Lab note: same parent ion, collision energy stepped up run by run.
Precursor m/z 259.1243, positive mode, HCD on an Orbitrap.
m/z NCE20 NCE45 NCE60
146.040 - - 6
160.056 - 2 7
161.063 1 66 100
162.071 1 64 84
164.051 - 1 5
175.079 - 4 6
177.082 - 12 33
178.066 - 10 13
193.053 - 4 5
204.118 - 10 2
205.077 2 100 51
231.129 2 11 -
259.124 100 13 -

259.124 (C15H16FN2O+) dominates at low energy and 161.063 (C10H8FN+) at high energy.
- Anyone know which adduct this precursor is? [M+H]+
- Formula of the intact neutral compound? C15H15FN2O
- Proposed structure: Cc1cc(C(=O)NCC2CC2)c2ccc(F)cc2n1
